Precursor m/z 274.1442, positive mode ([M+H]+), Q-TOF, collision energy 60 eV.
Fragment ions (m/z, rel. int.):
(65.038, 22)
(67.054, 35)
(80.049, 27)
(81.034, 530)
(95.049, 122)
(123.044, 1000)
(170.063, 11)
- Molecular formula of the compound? C16H19NO3
- Assigned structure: CCCOc1ccccc1NC(=O)c1cc(C)oc1C
